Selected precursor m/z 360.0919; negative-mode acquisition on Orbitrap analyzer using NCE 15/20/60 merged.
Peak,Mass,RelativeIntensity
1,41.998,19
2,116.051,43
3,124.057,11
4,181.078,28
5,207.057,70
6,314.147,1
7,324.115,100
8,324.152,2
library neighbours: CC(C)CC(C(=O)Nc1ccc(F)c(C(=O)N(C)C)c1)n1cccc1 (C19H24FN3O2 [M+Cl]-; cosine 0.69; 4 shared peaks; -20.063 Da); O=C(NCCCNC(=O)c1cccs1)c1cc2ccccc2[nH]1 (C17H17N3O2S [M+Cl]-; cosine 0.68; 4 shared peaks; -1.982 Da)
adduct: [M+Cl]-
formula: C18H16FN3O2
rdbe: 12
smiles: Cc1ccc(NC(=O)CNC(=O)c2c[nH]c3ccccc23)cc1F
